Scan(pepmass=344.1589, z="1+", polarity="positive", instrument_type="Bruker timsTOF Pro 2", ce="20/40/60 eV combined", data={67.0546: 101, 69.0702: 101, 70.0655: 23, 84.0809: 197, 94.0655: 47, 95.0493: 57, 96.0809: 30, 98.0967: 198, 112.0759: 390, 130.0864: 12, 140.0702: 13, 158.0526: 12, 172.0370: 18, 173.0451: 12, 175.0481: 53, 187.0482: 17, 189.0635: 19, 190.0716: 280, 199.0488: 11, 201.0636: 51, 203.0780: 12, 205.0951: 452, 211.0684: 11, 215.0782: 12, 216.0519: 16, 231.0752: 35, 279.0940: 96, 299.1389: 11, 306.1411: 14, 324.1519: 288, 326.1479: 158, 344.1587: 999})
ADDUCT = [M+H]+
FORMULA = C16H20F3N3O2
SMILES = CN(C)c1ccc(C(F)(F)F)cc1NC(=O)C1CCCCC(=O)N1
